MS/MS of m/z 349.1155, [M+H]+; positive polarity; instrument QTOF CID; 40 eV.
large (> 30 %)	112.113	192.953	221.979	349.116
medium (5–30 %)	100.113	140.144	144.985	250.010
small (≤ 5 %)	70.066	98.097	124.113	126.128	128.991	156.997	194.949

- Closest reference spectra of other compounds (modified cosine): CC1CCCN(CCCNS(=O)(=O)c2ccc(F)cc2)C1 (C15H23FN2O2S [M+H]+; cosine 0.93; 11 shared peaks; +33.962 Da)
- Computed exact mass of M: 348.1075
- Formula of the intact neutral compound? C15H22ClFN2O2S
- Which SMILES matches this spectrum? C(CCN1CCC(C)CC1)NS(=O)(=O)c1ccc(Cl)cc1F
- Identity: 4-chloro-2-fluoro-N-[3-(4-methylpiperidin-1-yl)propyl]benzene-1-sulfonamide
